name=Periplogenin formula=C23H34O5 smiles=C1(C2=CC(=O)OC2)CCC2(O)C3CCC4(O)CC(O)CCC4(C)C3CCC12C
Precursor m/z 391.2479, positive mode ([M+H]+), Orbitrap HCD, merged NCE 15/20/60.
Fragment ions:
391.2478 (17)(C23H35O5+) 373.2368 (19)(C23H33O4+) 355.2263 (100)(C23H31O3+) 337.2163 (75)(C23H29O2+) 155.0697 (13)(C8H11O3+) 149.0230 (18)(C8H5O3+) 131.0852 (8)(C10H11+) 125.0591 (15)(C7H9O2+) 119.0850 (9)(C9H11+) 107.0851 (9)(C8H11+) 105.0691 (12)(C8H9+) 93.0694 (9)(C7H9+) 81.0693 (14)(C6H9+)
